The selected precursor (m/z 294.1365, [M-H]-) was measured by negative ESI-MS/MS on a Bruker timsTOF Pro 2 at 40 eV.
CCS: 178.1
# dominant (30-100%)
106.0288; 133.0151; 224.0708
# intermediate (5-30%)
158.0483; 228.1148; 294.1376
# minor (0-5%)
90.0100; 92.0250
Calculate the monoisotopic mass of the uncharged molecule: 295.1433. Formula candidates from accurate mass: C16H17N5O (+1.6 ppm), C15H22ClN3O (-4.6 ppm), C11H23FN3O3P (-7.9 ppm), C12H23ClFN3O2 (-8.5 ppm); 20 CHNOPSFCl formulas within 10 ppm. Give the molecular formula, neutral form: C16H17N5O. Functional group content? tertiary amine; nitrile; benzene ring; pyrrolidine; pyrazole. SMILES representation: N#Cc1cnn(C(=O)c2ccc(CN3CCCC3)cc2)c1N.
